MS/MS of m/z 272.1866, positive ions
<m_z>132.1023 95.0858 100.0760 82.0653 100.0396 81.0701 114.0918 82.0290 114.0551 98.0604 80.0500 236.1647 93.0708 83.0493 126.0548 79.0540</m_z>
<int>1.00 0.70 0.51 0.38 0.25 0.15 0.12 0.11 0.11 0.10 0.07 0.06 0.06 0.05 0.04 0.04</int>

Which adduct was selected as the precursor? [M+H]+. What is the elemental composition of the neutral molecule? C14H25NO4. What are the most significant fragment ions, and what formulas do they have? 132.1023 C6H14NO2+, 100.0760 C5H10NO+, 100.0396 C4H6NO2+, 95.0858 C7H11+, 82.0653 C5H8N+. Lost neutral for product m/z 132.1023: C8H12O2. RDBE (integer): 3. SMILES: COC1CC(CO)N(C(=O)CC2(O)CCCCC2)C1. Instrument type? Bruker timsTOF Pro 2. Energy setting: 40 eV.
